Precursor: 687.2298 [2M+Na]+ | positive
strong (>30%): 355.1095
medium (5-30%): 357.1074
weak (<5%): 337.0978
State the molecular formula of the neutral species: C17H20N2O3S. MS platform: Bruker timsTOF Pro 2. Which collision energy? 40 eV. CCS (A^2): 262.2.
